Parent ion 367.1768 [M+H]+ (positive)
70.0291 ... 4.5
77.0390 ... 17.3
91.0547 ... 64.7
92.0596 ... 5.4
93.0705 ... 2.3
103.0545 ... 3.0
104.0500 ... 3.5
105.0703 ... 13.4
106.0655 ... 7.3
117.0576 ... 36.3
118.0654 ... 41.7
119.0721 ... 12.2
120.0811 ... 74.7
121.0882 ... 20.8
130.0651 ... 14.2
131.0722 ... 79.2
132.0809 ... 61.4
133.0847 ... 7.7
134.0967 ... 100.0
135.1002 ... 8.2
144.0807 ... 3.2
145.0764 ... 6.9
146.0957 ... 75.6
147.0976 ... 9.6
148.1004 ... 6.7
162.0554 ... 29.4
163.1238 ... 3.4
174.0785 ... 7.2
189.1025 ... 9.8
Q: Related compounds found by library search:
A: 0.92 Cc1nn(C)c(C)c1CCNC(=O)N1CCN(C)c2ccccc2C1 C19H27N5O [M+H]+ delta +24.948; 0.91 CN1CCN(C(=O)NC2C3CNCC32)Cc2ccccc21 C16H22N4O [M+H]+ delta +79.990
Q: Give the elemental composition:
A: C20H22N4O3
Q: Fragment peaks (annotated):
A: 146.0957 C10H12N+, 134.0967 C9H12N+, 120.0811 C8H10N+
Q: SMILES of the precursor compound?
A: CN1CCN(C(=O)NCCn2c(=O)oc3ccccc32)Cc2ccccc21
Q: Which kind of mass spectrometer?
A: Bruker timsTOF Pro 2
Q: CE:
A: 60 eV
Q: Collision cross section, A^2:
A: 179.7
